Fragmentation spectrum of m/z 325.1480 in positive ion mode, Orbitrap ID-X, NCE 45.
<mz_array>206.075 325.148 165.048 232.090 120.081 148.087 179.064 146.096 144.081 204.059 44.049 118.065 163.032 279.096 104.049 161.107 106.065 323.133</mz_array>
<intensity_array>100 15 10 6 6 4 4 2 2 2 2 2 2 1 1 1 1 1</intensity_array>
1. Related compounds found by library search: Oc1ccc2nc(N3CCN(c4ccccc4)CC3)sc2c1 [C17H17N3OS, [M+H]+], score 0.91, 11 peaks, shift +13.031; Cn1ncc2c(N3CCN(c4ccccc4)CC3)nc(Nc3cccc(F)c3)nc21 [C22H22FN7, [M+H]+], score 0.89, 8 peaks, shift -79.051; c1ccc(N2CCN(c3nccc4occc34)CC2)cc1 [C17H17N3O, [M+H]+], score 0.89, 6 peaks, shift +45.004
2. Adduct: [M+H]+
3. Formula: C18H20N4S
4. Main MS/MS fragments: 232.090 C12H14N3S+; 206.075 C10H12N3S+; 165.048 C8H9N2S+; 120.081 C8H10N+
5. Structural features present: aniline nitrogen, benzene ring, piperazine, thiophene, pyrimidine
6. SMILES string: Cc1sc2ncnc(N3CCN(c4ccccc4)CC3)c2c1C
